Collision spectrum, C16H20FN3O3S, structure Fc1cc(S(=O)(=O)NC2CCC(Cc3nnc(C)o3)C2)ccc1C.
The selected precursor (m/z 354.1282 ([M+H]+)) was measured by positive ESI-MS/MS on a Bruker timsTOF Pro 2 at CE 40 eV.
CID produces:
165.1031   100%
99.0562   83%
109.0457   16%
173.0071   8%
123.0926   5%
150.0669   4%
67.0558   4%
137.0523   3%
164.1185   3%
179.1062   3%
111.0567   3%
79.0551   2%
81.0709   2%
Ion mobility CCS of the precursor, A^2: 180.6
